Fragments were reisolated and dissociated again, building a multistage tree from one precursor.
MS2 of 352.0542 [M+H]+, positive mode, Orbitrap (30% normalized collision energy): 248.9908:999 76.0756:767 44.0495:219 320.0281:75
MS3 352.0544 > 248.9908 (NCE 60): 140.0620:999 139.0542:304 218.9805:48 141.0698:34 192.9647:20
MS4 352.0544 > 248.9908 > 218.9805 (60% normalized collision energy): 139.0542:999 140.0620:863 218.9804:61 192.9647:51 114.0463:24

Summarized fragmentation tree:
C16H19BrNO3+ -(C4H9NO2)-> C12H10BrO+ -(CH2O)-> C11H8Br+
formula: C16H18BrNO3
smiles: COCCNC(=O)Cc1c(OC)ccc2cc(Br)ccc12
